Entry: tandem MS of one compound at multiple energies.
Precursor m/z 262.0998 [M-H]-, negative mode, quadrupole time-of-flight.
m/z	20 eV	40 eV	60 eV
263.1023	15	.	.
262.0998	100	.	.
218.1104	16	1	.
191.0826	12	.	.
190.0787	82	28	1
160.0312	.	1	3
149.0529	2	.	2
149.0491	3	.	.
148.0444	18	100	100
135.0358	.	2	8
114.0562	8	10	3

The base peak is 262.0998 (C13H13FN3O2-) when the collision energy is low and 148.0444 (C8H5FN2-) when it is high.
Fragments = 218.1104 C12H13FN3-, 190.0787 C10H9FN3-, 148.0444 C8H5FN2-, 114.0562 C5H8NO2-
Formula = C13H14FN3O2
Smiles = O=C(O)C1CCCN1Cc1nc2c(F)cccc2[nH]1
